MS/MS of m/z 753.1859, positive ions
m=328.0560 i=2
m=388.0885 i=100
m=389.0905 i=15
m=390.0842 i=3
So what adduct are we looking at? [2M+Na]+
Which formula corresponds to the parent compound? C15H19N5O2S2
Parent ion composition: C30H38N10NaO4S4+
Sum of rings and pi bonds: 9
Instrument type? Bruker timsTOF Pro 2
Which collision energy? 20 eV
Collision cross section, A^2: 280.2
